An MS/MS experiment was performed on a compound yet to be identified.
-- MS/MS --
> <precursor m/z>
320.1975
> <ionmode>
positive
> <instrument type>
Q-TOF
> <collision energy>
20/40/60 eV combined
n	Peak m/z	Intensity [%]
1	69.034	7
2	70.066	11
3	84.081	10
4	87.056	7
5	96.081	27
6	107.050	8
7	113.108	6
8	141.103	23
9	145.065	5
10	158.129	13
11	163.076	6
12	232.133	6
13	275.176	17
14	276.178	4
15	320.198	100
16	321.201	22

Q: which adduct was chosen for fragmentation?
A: [M+H]+
Q: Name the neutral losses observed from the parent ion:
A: CH3NO (formamide (or NH3 + CO)) to 275.176
Q: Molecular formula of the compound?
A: C17H25N3O3
Q: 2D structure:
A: NC(=O)CN1CCC(NC(=O)CCCOc2ccccc2)CC1
